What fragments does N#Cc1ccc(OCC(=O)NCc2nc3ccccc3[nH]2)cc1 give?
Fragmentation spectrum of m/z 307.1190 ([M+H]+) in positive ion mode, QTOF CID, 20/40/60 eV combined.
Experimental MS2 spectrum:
131.061 100 C8H7N2+
307.120 70 C17H15N4O2+
146.072 19 C8H8N3+
104.050 15 C7H6N+
119.061 12 C7H7N2+
158.048 9 C9H6N2O+
77.039 8 C6H5+
189.090 5
102.034 4 C7H4N+
130.051 3
CCS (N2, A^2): 177.1
